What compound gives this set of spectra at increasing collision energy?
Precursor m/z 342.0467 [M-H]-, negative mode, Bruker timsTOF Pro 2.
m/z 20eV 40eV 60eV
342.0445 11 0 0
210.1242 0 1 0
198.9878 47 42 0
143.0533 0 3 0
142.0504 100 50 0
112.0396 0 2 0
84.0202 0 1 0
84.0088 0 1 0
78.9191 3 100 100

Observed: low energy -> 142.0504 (C6H8NO3-) base peak; high energy -> 78.9191 (Br-) base peak.
Question: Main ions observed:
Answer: 198.9878 C7H8BrN2-; 142.0504 C6H8NO3-; 78.9191 Br-
Question: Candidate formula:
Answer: C13H18BrN3O3
Question: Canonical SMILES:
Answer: Cc1ncc(NC(=O)NC2(CO)CCOC2)c(C)c1Br
